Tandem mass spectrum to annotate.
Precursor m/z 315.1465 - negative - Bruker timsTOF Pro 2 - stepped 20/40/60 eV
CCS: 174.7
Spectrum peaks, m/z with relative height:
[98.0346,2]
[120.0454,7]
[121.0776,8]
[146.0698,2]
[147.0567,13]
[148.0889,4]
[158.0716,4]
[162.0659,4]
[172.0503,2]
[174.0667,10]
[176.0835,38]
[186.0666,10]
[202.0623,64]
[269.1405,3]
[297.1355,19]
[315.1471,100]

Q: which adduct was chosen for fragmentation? [M-H]-
State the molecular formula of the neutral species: C16H20N4O3
Candidate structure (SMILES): Cc1nc2cc(=O)[nH]n2c(C)c1CC(=O)N1CCC2CC2(O)C1
